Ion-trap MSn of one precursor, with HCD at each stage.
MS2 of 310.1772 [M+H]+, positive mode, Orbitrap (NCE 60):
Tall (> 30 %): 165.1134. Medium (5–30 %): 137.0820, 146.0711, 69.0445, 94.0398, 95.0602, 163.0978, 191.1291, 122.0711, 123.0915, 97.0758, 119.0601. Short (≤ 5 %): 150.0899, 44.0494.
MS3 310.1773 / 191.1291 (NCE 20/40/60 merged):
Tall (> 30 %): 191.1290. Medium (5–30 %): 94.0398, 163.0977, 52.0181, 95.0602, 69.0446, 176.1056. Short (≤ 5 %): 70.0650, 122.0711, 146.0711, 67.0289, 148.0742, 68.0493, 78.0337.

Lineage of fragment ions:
C16H20N7+, minus C6H5N3 gives C10H15N4+
{"formula": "C16H19N7", "smiles": "CCNc1ccnc(N2CCN(c3cccnc3C#N)CC2)n1", "name": "3-{4-[4-(ethylamino)pyrimidin-2-yl]piperazin-1-yl}pyridine-2-carbonitrile"}
